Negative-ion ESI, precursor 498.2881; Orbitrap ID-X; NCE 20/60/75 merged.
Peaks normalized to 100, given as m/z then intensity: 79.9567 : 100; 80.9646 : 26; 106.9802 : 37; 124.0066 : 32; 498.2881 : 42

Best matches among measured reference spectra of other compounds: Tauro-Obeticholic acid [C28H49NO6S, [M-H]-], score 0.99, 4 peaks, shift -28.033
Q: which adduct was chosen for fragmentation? [M-H]-
What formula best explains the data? C26H45NO6S
Determine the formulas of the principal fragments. 124.0066 C2H6NO3S-, 106.9802 C2H3O3S-, 79.9567 O3S-
To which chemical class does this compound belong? Lipids and lipid-like molecules > Steroids and steroid derivatives > Bile acids, alcohols and derivatives
Compound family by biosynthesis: Terpenoids; Steroids
Connectivity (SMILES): C12CCC3C(CC(O)C4(C)C(C(C)CCC(=O)NCCS(=O)(=O)O)CCC34)C1(C)CCC(O)C2
What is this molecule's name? Taurodeoxycholic acid
Producer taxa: Homo sapiens
